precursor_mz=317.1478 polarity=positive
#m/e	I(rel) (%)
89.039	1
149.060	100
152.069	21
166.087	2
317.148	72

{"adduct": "[M+H]+", "candidate_formulas": "C15H19F3N2O2 (+2.1 ppm), C8H22FN6O4P (-6.0 ppm), C14H25N2O2PS (+9.8 ppm); 43 CHNOPSFCl formulas within 10 ppm", "formula": "C15H19F3N2O2", "precursor_ion": "C15H20F3N2O2+", "fragments": "152.069 C6H9F3N+, 149.060 C9H9O2+", "name": "1-[4-(methoxymethyl)benzoyl]-6-(trifluoromethyl)piperidin-3-amine", "smiles": "COCc1ccc(C(=O)N2CC(N)CCC2C(F)(F)F)cc1", "instrument": "Bruker timsTOF Pro 2", "collision_energy": "20 eV", "ccs": "172.9"}
